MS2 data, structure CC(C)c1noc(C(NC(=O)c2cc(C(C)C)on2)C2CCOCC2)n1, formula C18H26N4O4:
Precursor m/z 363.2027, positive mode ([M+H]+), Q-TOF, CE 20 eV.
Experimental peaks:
LARGE (over 30%):
251.1394 [C13H19N2O3+] 363.2037 [C18H27N4O4+]
MEDIUM (5 to 30%):
97.0654 [C6H9O+] 155.0822 [C7H11N2O2+] 179.1184 [C10H15N2O+] 209.1293 [C11H17N2O2+] 221.1292 [C12H17N2O2+] 233.1291 [C13H17N2O2+]
SMALL (up to 5%):
138.0556 [C7H8NO2+] 191.1184 [C11H15N2O+] 277.1284 [C13H17N4O3+] 345.1928 [C18H25N4O3+]
